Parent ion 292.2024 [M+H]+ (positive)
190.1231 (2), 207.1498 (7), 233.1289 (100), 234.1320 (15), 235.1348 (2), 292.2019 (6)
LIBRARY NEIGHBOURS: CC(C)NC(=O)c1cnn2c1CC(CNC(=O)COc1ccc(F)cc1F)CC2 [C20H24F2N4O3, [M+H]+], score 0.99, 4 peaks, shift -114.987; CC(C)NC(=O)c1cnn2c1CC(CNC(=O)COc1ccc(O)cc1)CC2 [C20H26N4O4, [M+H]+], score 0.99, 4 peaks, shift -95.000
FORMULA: C16H25N3O2
PRECURSOR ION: C16H26N3O2+
FRAGMENTS: 233.1289 C13H17N2O2+, 207.1498 C12H19N2O+
SMILES: COc1cccc(N2CCC(CNC(=O)NC(C)C)C2)c1
INSTRUMENT: Bruker timsTOF Pro 2
COLLISION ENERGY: 20 eV
CCS: 170.8
